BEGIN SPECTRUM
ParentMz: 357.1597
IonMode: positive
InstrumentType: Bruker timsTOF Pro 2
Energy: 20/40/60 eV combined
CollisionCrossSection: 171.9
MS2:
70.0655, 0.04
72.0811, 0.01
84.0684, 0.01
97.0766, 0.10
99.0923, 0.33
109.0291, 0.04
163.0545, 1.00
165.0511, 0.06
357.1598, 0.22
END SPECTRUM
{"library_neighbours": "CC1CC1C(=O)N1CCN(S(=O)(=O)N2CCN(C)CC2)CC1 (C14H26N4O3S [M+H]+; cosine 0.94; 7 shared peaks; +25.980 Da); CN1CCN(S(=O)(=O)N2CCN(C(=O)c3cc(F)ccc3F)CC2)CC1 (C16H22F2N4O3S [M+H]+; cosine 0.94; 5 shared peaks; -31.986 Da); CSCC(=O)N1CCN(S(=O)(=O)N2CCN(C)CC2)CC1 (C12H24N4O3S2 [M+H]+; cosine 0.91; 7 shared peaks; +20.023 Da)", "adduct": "[M+H]+", "candidate_formulas": "C16H25F4O2P (-1.1 ppm), C15H24N4O4S (+1.7 ppm), C12H22F2N4O6 (+4.7 ppm), C19H16N8 (+7.4 ppm); 68 CHNOPSFCl formulas within 10 ppm", "formula": "C15H24N4O4S", "fragments": "99.0923 C5H11N2+, 97.0766 C5H9N2+, 70.0655 C4H8N+", "smiles": "Cc1ccoc1C(=O)N1CCN(S(=O)(=O)N2CCN(C)CC2)CC1", "name": "1-methyl-4-{[4-(3-methylfuran-2-carbonyl)piperazin-1-yl]sulfonyl}piperazine"}
